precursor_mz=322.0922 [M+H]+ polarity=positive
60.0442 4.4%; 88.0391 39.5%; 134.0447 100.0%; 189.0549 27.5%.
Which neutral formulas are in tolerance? C11H11F4N5O2 (+0.1 ppm), C15H15NO7 (+0.2 ppm), C13H17F2NO4S (+0.9 ppm), C14H10F3N5O (+3.7 ppm), C16H16FNO3S (+4.5 ppm); 33 CHNOPSFCl formulas within 5 ppm
Anyone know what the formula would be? C15H15NO7
Major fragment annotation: 189.0549 C11H9O3+; 134.0447 C4H8NO4+; 88.0391 C3H6NO2+
How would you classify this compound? Hydroxycoumarins
Structure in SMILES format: Cc1cc(=O)oc2c(CN(CC(=O)O)CC(=O)O)c(O)ccc12
So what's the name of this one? Calcein Blue
Which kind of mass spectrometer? Orbitrap ID-X
Collision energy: NCE 20%
